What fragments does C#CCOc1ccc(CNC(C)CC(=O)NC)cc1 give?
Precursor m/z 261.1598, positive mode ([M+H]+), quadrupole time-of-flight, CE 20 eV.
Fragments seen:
large (> 30 %): [145.0651 [C10H9O+]]
medium (5–30 %): [115.0545 [C9H7+], 117.0702 [C9H9+]]
small (≤ 5 %): [91.0544 [C7H7+]]
Collision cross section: 166.9
